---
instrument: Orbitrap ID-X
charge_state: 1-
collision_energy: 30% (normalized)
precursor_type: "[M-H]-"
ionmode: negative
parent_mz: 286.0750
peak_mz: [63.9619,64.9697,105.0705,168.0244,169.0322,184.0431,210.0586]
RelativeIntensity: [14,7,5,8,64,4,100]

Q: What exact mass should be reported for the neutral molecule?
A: 287.0827
Q: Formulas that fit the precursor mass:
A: C15H14ClN3O (-0.9 ppm), C12H17NO5S (-1.6 ppm), C9H15F2NO7 (+2.2 ppm); 15 CHNOPSFCl formulas within 5 ppm
Q: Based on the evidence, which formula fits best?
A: C12H17NO5S
Q: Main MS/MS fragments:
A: 210.0586 C10H12NO2S-, 184.0431 C8H10NO2S-, 169.0322 C8H9O2S-, 168.0244 C8H8O2S-, 105.0705 C8H9-, 64.9697 HO2S-, 63.9619 O2S-
Q: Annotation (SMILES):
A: COCC(NS(=O)(=O)c1ccc(C)cc1C)C(=O)O
